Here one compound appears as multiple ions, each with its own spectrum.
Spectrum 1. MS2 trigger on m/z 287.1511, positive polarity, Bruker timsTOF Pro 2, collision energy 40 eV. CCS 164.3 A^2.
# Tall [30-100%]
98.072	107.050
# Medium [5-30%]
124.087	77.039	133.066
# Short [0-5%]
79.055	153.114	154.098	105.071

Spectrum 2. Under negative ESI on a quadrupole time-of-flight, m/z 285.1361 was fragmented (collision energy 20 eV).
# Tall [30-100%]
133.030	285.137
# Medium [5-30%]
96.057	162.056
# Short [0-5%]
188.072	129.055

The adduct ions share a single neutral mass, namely 286.1438 from 287.1511 as [M+H]+; 286.1434 from 285.1361 as [M-H]-.
Question: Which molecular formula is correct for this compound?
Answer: C15H18N4O2
Question: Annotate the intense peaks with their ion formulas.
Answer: from the [M+H]+ precursor, 124.087 C6H10N3+, 107.050 C7H7O+, 98.072 C4H8N3+, 79.055 C6H7+, 77.039 C6H5+
Question: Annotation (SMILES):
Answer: Cc1nc(C)n(C2CN(C(=O)Cc3ccccc3O)C2)n1
